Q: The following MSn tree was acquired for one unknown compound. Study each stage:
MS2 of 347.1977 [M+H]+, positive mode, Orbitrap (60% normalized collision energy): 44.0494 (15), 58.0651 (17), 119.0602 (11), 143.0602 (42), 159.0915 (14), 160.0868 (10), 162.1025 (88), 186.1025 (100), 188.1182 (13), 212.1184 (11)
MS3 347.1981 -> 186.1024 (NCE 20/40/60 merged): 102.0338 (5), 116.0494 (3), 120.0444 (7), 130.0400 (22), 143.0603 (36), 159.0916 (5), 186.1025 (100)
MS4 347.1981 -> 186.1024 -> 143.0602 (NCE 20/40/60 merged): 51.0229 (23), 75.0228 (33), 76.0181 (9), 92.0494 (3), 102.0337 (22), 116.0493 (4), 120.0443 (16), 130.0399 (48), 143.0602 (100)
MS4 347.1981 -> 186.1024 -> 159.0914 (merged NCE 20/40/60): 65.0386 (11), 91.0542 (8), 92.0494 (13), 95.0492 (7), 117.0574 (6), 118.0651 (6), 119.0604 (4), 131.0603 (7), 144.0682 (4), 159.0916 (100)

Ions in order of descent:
C20H23N6+ -(C9H11N3)-> C11H12N3+ -(C2H5N)-> C9H7N2+
C20H23N6+ -(C9H11N3)-> C11H12N3+ -(CHN)-> C10H11N2+
1. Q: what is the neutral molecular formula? C20H22N6
2. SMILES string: Cc1nc2ccccc2nc1N1CCN(c2ccc(C3CC3)nn2)CC1
